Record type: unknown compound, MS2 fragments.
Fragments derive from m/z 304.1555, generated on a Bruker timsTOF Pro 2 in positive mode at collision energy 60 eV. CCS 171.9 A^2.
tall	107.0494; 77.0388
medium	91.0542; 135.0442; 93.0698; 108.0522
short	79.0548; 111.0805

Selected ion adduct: [M+H]+
Which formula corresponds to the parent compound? C17H21NO4
Propose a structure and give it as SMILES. CN(Cc1ccc(C(=O)O)cc1)C(=O)C1OCC2CCCC21
Q: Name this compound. rac-4-({1-[(1R,3aR,6aS)-hexahydro-1H-cyclopenta[c]furan-1-yl]-N-methylformamido}methyl)benzoic acid
